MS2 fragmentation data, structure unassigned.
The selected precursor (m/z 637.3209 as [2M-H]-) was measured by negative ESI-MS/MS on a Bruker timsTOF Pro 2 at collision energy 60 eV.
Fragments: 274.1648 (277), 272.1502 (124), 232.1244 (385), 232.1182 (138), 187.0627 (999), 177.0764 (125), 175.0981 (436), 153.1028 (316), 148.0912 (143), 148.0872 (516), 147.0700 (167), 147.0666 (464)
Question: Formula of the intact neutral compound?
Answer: C15H21N5O3
Question: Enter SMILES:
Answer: CCCN(CC(=O)O)C(=O)c1cn(C)nc1-c1cnn(CC)c1
